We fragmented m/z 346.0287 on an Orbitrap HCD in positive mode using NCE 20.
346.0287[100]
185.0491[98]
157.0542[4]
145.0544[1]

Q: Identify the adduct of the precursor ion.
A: [M+H]+
Q: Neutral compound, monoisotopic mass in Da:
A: 345.0218
Q: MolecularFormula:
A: C12H13Cl2N5OS
Q: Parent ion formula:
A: C12H14Cl2N5OS+
Q: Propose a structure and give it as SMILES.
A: c1(NC(=O)CSc2nnc(CC)n2N)cc(Cl)cc(Cl)c1
